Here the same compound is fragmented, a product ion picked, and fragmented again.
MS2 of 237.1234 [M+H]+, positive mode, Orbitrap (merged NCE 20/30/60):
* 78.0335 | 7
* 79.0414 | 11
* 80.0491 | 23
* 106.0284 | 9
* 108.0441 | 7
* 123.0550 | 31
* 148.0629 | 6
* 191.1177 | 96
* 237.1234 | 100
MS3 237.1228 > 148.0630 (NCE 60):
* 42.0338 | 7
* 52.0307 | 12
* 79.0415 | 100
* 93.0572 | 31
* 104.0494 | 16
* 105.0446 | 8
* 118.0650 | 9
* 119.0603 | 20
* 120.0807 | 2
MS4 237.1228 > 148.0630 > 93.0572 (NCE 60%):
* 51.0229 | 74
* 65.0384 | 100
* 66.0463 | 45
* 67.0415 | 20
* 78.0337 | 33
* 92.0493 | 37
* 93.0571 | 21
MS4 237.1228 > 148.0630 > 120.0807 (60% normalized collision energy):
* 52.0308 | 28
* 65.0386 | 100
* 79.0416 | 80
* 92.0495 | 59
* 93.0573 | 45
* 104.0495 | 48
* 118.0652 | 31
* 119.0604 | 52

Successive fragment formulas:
C12H17N2O3+ -(C4H9O2)-> C8H8N2O+ -(C2HNO)-> C6H7N+
1. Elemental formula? C12H16N2O3
2. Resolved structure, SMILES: CC(C)C(C)(NC(=O)c1cccnc1)C(=O)O
